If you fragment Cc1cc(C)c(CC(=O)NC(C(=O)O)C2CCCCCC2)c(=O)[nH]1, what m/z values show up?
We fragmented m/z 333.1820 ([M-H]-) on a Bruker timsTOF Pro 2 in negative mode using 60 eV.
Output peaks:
**s 30-100%** 134.061	162.056	170.119
**m 5-30%** 136.077
**w 0-5%** 94.067
Ion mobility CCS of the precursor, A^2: 181.1
